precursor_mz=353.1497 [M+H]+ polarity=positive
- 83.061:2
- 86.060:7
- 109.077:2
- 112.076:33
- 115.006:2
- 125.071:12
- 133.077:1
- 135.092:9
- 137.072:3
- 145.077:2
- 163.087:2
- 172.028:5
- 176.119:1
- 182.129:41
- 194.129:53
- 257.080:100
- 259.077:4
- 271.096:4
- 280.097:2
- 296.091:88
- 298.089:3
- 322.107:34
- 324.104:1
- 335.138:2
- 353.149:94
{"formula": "C15H21ClN6O2", "fragments": "322.107 C14H17ClN5O2+, 296.091 C12H15ClN5O2+, 257.080 C10H14ClN4O2+, 194.129 C10H16N3O+, 182.129 C9H16N3O+", "smiles": "CN1CCOC(CNC(=O)Cn2cc(Cl)cn2)C1c1ccnn1C", "instrument": "Bruker timsTOF Pro 2", "collision_energy": "20 eV", "ccs": "178.7"}
